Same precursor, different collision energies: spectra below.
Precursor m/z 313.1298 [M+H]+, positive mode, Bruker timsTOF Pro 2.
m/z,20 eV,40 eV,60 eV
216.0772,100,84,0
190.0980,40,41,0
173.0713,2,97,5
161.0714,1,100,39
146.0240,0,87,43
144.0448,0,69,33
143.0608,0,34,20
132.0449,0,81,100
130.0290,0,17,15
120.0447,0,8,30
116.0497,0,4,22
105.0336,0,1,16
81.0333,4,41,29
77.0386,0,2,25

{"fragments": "216.0772 C11H10N3O2+; 190.0980 C10H12N3O+; 173.0713 C10H9N2O+; 161.0714 C9H9N2O+; 144.0448 C9H6NO+; 143.0608 C9H7N2+; 130.0290 C8H4NO+; 81.0333 C5H5O+", "formula": "C16H16N4O3", "smiles": "Cn1c(CNC(=O)NCc2ccco2)nc2ccccc2c1=O", "name": "3-[(furan-2-yl)methyl]-1-[(3-methyl-4-oxo-3,4-dihydroquinazolin-2-yl)methyl]urea"}
